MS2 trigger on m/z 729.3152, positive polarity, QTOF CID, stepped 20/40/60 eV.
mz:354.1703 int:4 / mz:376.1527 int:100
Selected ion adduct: [2M+Na]+
Uncharged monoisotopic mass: 353.1627
Deduce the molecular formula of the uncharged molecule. C21H23NO4
Can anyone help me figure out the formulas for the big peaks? 376.1527 C21H23NNaO4+
